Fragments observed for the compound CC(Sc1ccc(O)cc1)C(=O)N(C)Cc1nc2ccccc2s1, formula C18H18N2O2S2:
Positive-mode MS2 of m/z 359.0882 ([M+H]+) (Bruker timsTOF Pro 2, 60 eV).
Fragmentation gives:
136.022 999 C7H6NS+
125.006 651 C6H5OS+
148.022 234 C8H6NS+
91.055 179
94.042 173 C6H6O+
120.057 156
97.011 122 C5H5S+
109.011 80 C6H5S+
